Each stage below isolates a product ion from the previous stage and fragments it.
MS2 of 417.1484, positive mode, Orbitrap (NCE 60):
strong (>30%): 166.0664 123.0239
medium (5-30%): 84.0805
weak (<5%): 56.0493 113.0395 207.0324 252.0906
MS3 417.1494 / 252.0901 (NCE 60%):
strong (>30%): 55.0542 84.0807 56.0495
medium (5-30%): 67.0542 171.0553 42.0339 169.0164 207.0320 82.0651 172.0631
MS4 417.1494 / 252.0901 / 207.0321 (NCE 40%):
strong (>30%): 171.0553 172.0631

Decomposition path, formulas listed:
C21H23ClFN4O2+, minus C9H8FNO gives C12H15ClN3O+, minus C2H7N gives C10H8ClN2O+
Adduct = [M+H]+
Formula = C21H22ClFN4O2
Class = Benzenoids > Benzene and substituted derivatives > Benzoic acids and derivatives
Smiles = O=C(NCCN1CCC(n2c(=O)[nH]c3cc(Cl)ccc32)CC1)c1ccc(F)cc1
Name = Halopemide
